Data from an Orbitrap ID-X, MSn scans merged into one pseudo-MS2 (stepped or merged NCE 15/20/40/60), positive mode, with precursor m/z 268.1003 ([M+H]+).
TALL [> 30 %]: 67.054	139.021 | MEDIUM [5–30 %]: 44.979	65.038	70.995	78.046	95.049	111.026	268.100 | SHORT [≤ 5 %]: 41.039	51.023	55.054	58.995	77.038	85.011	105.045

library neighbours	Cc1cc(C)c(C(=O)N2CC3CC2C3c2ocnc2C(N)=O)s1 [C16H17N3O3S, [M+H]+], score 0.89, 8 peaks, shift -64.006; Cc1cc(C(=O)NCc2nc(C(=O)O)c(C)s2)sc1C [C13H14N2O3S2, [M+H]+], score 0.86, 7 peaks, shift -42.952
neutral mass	267.0929
formula	C13H17NO3S
rdbe	6
name	2-[N-(cyclopropylmethyl)-1-(2,5-dimethylthiophen-3-yl)formamido]acetic acid
smiles	Cc1cc(C(=O)N(CC(=O)O)CC2CC2)c(C)s1
